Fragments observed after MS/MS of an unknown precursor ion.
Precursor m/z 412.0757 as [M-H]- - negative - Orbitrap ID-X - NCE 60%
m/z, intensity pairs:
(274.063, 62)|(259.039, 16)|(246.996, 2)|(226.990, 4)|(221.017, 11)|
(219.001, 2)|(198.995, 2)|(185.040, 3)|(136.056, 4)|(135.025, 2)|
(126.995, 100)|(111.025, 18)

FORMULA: C22H17ClFNO4
SMILES: CC(NC(=O)c1cc(Cl)ccc1Oc1ccc(F)cc1)c1ccc(C(=O)O)cc1
